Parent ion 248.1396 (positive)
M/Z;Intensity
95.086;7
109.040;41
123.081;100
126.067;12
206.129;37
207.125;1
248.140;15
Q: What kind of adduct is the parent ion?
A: [M+H-CH3OH]+
Q: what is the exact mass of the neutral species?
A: 279.1583
Q: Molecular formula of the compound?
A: C14H21N3O3
Q: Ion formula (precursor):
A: C13H18N3O2+
Q: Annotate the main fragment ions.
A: 206.129 C11H16N3O+; 126.067 C5H8N3O+; 123.081 C8H11O+; 109.040 C5H5N2O+; 95.086 C7H11+
Q: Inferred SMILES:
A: COC(=O)CC1(NC(=O)c2cnn(C)c2)CCCCC1
Q: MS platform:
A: Bruker timsTOF Pro 2
Q: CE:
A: 20 eV
Q: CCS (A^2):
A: 156.0
